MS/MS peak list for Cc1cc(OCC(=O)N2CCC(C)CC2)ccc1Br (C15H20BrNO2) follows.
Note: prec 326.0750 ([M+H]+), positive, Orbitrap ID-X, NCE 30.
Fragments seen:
44.0495  2%
71.0729  3%
84.0807  19%
85.0521  4%
98.0963  37%
99.0679  2%
99.1042  7%
100.1120  62%
112.0757  3%
112.1120  36%
113.0834  10%
126.0912  68%
140.1070  23%
141.1147  80%
146.0712  2%
148.0517  8%
198.9753  25%
226.9705  7%
326.0748  100%
